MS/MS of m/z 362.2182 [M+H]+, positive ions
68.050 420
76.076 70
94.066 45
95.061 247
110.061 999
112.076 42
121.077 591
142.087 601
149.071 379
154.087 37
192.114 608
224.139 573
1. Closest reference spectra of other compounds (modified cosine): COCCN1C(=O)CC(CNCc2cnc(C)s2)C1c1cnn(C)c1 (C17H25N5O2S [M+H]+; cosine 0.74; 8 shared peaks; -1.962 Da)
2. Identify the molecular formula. C18H27N5O3
3. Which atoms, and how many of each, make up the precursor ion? C18H28N5O3+
4. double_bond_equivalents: 8
5. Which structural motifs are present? lactam, methoxy, secondary amine, pyrazole
6. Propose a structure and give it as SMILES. COCCN1C(=O)CC(CNCc2c(C)noc2C)C1c1cnn(C)c1
7. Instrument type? Bruker timsTOF Pro 2
8. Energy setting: 40 eV
9. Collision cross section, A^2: 187.4
